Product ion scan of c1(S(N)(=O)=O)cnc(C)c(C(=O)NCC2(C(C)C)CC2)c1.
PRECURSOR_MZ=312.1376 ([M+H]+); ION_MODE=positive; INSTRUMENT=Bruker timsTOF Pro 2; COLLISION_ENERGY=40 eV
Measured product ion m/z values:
119.0369 3 C7H5NO+
134.0404 79
171.0227 51
199.0177 100 C7H7N2O3S+
201.0136 6
201.0328 11 C7H9N2O3S+
216.0444 34 C7H10N3O3S+
226.0664 4 C9H12N3O2S+
